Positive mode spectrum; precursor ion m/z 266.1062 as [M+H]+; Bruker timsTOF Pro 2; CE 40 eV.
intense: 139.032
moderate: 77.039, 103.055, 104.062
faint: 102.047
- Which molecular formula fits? C13H16ClN3O
- Structural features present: aniline nitrogen, benzene ring, aryl chloride
- Top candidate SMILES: Cc1ccc(Cl)cc1CNc1nnc(C(C)C)o1
